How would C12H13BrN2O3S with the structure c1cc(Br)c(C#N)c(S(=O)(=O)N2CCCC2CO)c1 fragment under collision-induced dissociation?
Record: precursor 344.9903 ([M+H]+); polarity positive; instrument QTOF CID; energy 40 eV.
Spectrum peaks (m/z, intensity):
(70.067, 186)
(82.066, 301)
(83.074, 70)
(100.019, 73)
(166.067, 86)
(179.945, 999)
(183.092, 105)
(184.098, 63)
(184.102, 70)
(207.950, 615)
(227.912, 114)
(243.907, 165)
(260.934, 218)
(272.935, 75)
